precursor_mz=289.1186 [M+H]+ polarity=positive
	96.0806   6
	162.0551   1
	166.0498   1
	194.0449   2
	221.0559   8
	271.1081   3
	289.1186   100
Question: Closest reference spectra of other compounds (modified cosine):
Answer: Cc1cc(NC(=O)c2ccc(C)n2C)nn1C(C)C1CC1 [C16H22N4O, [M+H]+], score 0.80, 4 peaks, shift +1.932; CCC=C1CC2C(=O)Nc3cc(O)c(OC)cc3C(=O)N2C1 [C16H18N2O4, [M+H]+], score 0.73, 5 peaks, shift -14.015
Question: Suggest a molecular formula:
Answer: C15H16N2O4
Question: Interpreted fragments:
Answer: 221.0559 C10H9N2O4+, 96.0806 C6H10N+
Question: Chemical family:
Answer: 1,4-benzodiazepines
Question: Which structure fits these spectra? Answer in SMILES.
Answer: CC=C1CC2C(=O)Nc3cc(O)c(OC)cc3C(=O)N2C1
Question: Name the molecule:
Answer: Oxotomaymycin
Question: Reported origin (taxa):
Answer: Streptomyces achromogenes
Question: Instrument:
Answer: Orbitrap ID-X
Question: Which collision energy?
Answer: 20% (normalized)
